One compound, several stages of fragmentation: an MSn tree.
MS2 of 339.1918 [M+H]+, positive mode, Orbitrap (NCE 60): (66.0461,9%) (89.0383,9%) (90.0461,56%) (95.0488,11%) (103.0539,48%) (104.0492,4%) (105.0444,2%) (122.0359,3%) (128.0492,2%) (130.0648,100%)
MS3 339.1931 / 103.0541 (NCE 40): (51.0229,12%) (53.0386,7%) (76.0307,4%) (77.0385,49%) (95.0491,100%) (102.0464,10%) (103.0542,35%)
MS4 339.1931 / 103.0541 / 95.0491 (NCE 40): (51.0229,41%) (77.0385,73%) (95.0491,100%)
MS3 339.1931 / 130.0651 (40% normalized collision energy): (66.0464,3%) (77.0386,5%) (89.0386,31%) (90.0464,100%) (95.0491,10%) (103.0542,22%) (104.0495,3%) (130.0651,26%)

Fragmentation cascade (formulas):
C18H23N6O+, minus C10H16N6O gives C8H7+
C18H23N6O+, minus C9H15N5O gives C9H8N+
1. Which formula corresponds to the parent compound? C18H22N6O
2. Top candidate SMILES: OC1CC(Cn2cccn2)CC1NCc1ccc(-n2ccnn2)cc1
